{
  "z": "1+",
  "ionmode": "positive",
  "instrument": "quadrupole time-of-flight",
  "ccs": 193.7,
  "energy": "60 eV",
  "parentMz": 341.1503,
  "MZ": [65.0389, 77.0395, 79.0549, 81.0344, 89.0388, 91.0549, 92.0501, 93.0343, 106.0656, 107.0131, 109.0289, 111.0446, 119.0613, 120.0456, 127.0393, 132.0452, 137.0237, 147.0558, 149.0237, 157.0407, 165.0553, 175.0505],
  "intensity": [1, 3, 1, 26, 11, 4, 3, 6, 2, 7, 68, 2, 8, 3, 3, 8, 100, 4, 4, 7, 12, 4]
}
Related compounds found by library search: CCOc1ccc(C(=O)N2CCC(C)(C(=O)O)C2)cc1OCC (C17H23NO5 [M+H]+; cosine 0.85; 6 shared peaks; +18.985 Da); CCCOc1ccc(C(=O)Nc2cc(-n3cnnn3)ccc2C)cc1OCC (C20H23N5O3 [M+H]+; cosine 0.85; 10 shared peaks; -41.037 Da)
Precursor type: [M+H]+
Formula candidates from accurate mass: C19H20N2O4 (+2.1 ppm), C11H21F5N2O4 (+2.6 ppm), C11H25ClN6O2S (-5.3 ppm), C24H20O2 (-9.7 ppm); 61 CHNOPSFCl formulas within 10 ppm
From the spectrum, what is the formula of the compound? C19H20N2O4
Any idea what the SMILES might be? CCOc1ccc(C(=O)Nc2ccc3c(c2)C(=O)NC3)cc1OCC
